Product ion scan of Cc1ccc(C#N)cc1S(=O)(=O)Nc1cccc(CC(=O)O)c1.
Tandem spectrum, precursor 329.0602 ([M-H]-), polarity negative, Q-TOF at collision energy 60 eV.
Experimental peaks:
Peak m/z|abundance
114.036|0.03
116.051|0.73
118.031|0.02
131.036|0.02
132.998|0.03
134.008|1.00
162.002|0.43
204.081|0.03
